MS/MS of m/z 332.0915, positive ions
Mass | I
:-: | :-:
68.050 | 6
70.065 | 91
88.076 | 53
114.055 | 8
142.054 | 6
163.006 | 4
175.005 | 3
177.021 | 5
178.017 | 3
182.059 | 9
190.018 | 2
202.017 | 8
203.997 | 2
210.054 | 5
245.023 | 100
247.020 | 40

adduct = [M+H]+
formula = C15H14ClN5O2
diagnostic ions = 70.065 = pyrrolinium (proline/pyrrolidine immonium)
smiles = N#Cc1ccc(-n2ccc(NC(=O)N3CCC(O)C3)n2)c(Cl)c1
name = N-[1-(2-chloro-4-cyanophenyl)-1H-pyrazol-3-yl]-3-hydroxypyrrolidine-1-carboxamide
instrument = Bruker timsTOF Pro 2
collision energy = 40 eV
ccs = 182.3
